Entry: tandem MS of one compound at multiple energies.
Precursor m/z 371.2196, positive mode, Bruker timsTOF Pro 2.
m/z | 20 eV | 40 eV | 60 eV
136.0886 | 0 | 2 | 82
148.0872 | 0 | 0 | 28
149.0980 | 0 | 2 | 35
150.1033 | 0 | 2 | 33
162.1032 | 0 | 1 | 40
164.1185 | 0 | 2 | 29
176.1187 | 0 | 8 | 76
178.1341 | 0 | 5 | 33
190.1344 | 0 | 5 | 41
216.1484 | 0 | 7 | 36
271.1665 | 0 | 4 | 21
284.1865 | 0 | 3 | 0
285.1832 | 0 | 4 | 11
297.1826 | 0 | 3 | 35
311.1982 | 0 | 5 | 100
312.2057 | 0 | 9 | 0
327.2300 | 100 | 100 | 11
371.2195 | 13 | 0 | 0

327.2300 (C18H27N6+) is most intense at low collision energy but is overtaken by 311.1982 (C17H23N6+) at high collision energy.
ADDUCT	[M+H]+
FORMULA	C19H26N6O2
SMILES	C1CC1n1cnnc1C1CCN(c2cc(C(C)(C)C)nc(C(=O)O)n2)CC1
